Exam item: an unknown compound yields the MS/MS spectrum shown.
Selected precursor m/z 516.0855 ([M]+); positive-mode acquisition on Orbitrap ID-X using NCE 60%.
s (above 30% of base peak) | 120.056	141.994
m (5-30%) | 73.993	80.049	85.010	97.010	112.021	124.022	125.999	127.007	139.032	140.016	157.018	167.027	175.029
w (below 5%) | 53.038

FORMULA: C19H18N9O5S2+
NAME: Cefozopran
SMILES: CON=C(C(=O)NC1C(=O)N2C(C(=O)O)=C(C[n+]3ccn4ncccc43)CSC12)c1nsc(N)n1
